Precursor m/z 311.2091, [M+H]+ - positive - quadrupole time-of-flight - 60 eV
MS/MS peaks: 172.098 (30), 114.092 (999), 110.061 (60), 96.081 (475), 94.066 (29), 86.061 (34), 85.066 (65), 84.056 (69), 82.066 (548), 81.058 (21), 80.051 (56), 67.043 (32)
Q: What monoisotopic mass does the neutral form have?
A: 310.2005
Q: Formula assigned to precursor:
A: C15H27N4O3+
Q: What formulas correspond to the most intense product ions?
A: 114.092 C6H12NO+; 110.061 C6H8NO+; 96.081 C6H10N+; 85.066 C5H9O+; 84.056 C3H6N3+; 82.066 C5H8N+; 67.043 C4H5N+
Q: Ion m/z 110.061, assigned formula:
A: C6H8NO+
Q: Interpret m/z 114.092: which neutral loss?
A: C9H15N3O2
Q: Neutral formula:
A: C15H26N4O3
Q: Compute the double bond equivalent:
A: 5
Q: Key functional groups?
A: ester, methoxy, tertiary amine, pyrrolidine
Q: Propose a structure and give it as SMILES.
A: COCC1(C(=O)OC(C)(C)C)CCCN1Cc1cnnn1C
